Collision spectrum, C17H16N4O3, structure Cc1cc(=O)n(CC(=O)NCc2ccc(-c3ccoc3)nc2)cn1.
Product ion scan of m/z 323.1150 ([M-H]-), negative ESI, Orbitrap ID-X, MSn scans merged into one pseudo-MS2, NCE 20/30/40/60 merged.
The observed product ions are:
109.0406:100[C5H5N2O-] 123.0560:42[C6H7N2O-] 323.1142:25[C17H15N4O3-] 93.0456:11[C5H5N2-] 41.9983:6[CNO-] 41.0031:6[C2HO-] 83.0248:6 199.0508:6[C11H7N2O2-] 122.0244:4[C6H4NO2-] 41.0144:4 81.0455:3[C4H5N2-]
